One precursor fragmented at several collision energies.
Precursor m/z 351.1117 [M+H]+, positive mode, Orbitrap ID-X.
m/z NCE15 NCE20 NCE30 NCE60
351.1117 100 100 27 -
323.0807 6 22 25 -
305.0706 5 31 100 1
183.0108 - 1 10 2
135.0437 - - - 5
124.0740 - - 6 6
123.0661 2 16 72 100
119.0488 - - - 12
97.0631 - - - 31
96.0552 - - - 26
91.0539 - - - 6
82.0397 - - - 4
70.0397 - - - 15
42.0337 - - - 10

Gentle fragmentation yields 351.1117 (C15H19N4O4S+) as the main ion, while stronger fragmentation makes 123.0661 (C5H7N4+) the main ion.
Write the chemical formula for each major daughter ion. 323.0807 C13H15N4O4S+, 305.0706 C13H13N4O3S+, 123.0661 C5H7N4+, 119.0488 C8H7O+, 97.0631 C4H7N3+, 96.0552 C4H6N3+, 70.0397 C2H4N3+, 42.0337 C2H4N+. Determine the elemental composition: C15H18N4O4S. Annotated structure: CCOC(=O)c1cc(S(=O)(=O)N2CCn3cnnc3C2)ccc1C. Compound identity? ethyl 2-methyl-5-{5H,6H,7H,8H-[1,2,4]triazolo[4,3-a]pyrazine-7-sulfonyl}benzoate.
